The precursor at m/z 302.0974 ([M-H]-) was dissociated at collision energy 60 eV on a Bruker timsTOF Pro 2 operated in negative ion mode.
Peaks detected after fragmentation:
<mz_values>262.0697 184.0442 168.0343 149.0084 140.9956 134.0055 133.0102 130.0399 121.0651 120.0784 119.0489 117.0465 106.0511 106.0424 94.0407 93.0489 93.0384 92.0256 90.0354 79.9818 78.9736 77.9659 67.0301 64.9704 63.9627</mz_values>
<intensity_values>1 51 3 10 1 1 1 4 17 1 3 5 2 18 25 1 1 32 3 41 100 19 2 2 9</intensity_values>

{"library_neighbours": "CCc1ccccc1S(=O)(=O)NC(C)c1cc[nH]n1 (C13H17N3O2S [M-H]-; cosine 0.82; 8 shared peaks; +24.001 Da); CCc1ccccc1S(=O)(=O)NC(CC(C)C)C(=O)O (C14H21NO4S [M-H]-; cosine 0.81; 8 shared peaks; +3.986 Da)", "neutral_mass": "303.1041", "formula": "C15H17N3O2S", "fragments": "184.0442 C8H10NO2S-; 79.9818 H2NO2S-; 78.9736 HNO2S-", "smiles": "C#CCn1cc(CNS(=O)(=O)c2ccccc2CC)cn1"}
